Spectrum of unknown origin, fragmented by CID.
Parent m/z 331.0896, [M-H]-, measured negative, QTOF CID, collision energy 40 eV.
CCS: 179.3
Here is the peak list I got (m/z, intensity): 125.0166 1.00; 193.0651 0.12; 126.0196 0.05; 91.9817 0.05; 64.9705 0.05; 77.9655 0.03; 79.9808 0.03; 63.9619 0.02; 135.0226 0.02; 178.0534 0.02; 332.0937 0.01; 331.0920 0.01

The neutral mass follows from [M-H]- as 331.0896 + 1.0073 = 332.0969 Da.
Accurate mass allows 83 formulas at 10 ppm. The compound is C14H21ClN2O3S (+2.2 ppm, 5 rings plus double bonds).
The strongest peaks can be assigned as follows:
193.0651 C6H13N2O3S-, loss of C8H7Cl
125.0166 C7H6Cl-, loss of C7H14N2O3S
91.9817 CH2NO2S-, loss of C13H18ClNO
77.9655 NO2S-, loss of C14H20ClNO
64.9705 HO2S-, loss of C14H19ClN2O
Give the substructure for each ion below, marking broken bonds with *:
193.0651 *NS(=O)(=O)N1CC(C)OC(C)C1
125.0166 *Cc1cccc(Cl)c1
91.9817 *CNS(*)(=O)=O
77.9655 *NS(*)(=O)=O
This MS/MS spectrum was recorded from CC1CN(S(=O)(=O)NCCc2cccc(Cl)c2)CC(C)O1, which has the formula C14H21ClN2O3S.
